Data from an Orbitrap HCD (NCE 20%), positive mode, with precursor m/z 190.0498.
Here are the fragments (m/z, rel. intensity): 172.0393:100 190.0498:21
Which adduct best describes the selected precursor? [M+H]+. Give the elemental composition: C10H7NO3. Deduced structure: O=C(O)c1ccc2cccnc2c1O. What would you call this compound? 8-hydroxyquinoline-7-carboxylic acid.
